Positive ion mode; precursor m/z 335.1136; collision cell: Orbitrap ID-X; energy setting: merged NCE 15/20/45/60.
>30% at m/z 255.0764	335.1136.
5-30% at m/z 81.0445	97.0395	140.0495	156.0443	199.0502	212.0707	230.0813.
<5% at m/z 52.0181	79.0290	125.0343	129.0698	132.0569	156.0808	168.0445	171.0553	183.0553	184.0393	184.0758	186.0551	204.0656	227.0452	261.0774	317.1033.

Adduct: [M+H]+
Formula: C18H14N4O3
Smiles: O=C(Nc1cccc(-c2ccc3c(c2)OCCO3)n1)c1cnccn1
